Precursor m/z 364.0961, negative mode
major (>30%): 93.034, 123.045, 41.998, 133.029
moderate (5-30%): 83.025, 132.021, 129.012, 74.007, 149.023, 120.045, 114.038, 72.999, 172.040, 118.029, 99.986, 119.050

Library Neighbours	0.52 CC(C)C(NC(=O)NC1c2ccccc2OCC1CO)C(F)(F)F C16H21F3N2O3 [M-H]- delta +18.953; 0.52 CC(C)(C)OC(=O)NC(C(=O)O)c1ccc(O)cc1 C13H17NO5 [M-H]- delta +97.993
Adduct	[M-H]-
Candidate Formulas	C9H13F6N7O2 (-0.3 ppm), C15H22F2NO3PS (+2.1 ppm), C19H16ClN5O (-2.6 ppm), C16H19N3O5S (-3.2 ppm); 55 CHNOPSFCl formulas within 5 ppm
Formula	C16H19N3O5S
Precursor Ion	C16H18N3O5S-
Fragments	133.029 C8H5O2-; 93.034 C6H5O-; 41.998 CNO-
Diagnostic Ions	41.998 = cyanate
Class	Lactams / Beta lactams
Np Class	Amino acids and Peptides / β-lactams / Penicillins
Groups	carboxylic acid; amide; lactam; phenol; primary amine; thioether; benzene ring
Smiles	CC1(C)SC2C(NC(=O)C(N)c3ccc(O)cc3)C(=O)N2C1C(=O)O
Name	amoxicillin
Instrument	Orbitrap ID-X
Collision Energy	60% (normalized)
